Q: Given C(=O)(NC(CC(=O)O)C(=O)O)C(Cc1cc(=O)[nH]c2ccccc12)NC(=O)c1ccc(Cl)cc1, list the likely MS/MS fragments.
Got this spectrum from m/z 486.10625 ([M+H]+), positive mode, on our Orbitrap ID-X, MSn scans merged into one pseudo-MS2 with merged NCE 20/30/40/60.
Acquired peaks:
138.99450	100	C7H4ClO+
353.06832	53	C19H14ClN2O3+
170.06010	38	C11H8NO+
198.05493	35	C12H8NO2+
75.02281	29	C6H3+
325.07359	24	C18H14ClN2O2+
139.00557	24
331.09225	17	C16H15N2O6+
129.01006	13
152.04937	9	C11H6N+
172.07588	8	C11H10NO+
115.05415	8
200.07071	7	C12H10NO2+
110.99953	7	C6H4Cl+
486.10548	6	C23H21ClN3O7+
74.01498	5	C6H2+
313.08169	4	C16H13N2O5+
330.10813	4	C16H16N3O5+
160.07569	3	C10H10NO+
309.07882	3	C18H14ClN2O+
